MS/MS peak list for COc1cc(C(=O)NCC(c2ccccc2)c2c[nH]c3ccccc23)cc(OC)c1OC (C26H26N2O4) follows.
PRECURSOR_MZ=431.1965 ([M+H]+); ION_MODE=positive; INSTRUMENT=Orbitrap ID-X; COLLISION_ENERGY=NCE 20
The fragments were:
# ProductMz,Abundance,label
314.1386,21,C18H20NO4+
220.1120,51,C16H14N+
212.0917,2,C10H14NO4+
195.0651,100,C10H11O4+
